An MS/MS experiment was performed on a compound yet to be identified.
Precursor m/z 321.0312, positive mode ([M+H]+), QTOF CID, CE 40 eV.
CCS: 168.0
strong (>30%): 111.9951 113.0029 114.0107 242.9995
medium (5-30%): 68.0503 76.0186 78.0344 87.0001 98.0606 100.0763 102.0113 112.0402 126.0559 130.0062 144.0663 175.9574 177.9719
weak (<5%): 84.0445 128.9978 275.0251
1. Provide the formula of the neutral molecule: C11H13ClN2O5S
2. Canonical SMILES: COC1CC(C(=O)O)N(S(=O)(=O)c2cncc(Cl)c2)C1
3. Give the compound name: (2S,4R)-1-[(5-chloropyridin-3-yl)sulfonyl]-4-methoxypyrrolidine-2-carboxylic acid
